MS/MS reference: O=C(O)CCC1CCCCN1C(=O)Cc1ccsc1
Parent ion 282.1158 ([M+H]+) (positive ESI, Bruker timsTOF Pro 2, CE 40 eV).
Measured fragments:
> 81.071/3
> 95.086/3
> 97.011/33
> 122.097/4
> 123.081/3
> 138.092/3
> 140.108/100
> 158.118/6
